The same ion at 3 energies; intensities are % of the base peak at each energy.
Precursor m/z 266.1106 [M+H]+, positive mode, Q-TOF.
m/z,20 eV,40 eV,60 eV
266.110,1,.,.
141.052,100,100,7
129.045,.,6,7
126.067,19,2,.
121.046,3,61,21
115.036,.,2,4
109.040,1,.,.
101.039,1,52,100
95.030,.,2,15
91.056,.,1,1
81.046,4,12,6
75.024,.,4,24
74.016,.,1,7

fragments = 141.052 C8H7F2+, 126.067 C5H8N3O+
formula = C13H13F2N3O
smiles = CC(NC(=O)Cn1cccn1)c1ccc(F)cc1F
